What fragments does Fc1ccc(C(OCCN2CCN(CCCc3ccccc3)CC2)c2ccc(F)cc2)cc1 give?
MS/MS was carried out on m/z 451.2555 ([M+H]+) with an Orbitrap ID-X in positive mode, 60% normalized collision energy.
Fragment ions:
183.0607=0.542
201.0514=0.105
203.0669=1.000
